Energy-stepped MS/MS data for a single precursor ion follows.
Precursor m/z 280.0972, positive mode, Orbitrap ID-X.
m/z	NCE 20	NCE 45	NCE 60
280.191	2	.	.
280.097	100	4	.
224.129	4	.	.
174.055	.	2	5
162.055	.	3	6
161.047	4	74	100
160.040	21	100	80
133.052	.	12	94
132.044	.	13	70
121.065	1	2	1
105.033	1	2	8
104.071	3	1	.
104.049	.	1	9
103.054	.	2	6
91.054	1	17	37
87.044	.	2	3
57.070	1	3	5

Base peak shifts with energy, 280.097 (C17H14NO3+) first, then 161.047 (C9H7NO2+) at the top of the ramp.
Q: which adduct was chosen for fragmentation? [M+H]+
Molecular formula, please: C17H13NO3
Q: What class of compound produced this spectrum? Organic oxygen compounds > Organooxygen compounds > Carbonyl compounds
Top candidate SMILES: c1ccccc1C(=O)COc1cccc2c(=O)[nH]ccc12
